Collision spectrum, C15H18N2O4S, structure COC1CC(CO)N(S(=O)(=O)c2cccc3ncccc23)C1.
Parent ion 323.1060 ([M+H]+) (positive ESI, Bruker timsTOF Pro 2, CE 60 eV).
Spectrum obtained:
strong (>30%): 129.058 [C9H7N+]
medium (5-30%): 102.047 128.050 [C9H6N+]
weak (<5%): 77.040 [C6H5+] 103.043 117.058 146.061
CCS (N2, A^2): 171.0
